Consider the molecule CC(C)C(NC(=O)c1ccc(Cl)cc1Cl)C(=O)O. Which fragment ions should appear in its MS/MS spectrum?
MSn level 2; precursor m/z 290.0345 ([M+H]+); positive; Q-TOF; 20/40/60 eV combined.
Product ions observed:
MZ,rel. int. [%],Annotation
172.9568,100,C7H3Cl2O+
144.9613,38,C6H3Cl2+
108.9843,23,C6H2Cl+
244.0297,18,C11H12Cl2NO+
74.0151,3,C6H2+
72.0808,2,C4H10N+
Ion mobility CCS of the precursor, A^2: 158.5
